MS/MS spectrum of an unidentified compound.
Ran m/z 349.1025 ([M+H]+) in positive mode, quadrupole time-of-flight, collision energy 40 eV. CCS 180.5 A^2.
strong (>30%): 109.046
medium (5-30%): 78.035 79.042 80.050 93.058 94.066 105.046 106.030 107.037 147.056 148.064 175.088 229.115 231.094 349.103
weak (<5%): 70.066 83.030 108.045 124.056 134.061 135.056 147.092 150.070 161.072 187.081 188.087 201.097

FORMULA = C17H17FN2O3S
SMILES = O=C(c1ccncc1)N(Cc1ccccc1F)C1CCS(=O)(=O)C1
